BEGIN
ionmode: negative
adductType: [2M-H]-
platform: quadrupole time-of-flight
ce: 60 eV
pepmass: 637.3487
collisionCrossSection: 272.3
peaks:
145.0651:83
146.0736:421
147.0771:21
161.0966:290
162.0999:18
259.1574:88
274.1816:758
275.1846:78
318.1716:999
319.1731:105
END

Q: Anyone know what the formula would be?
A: C18H25NO4
Q: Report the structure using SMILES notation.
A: COc1ccc(C2C(C(=O)O)CCC(=O)N2CC(C)(C)C)cc1
